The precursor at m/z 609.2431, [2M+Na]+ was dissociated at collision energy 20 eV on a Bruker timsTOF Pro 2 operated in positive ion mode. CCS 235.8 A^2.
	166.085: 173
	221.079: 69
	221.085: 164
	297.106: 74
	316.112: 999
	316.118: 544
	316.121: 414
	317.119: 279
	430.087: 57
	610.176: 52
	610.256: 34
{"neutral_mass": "293.1263", "formula": "C15H19NO5", "fragments": "221.085 C15H11NO+; 166.085 C7H13NNaO2+", "smiles": "COc1ccc(C(=O)N2CC(C(=O)O)CCC2C)c(O)c1"}
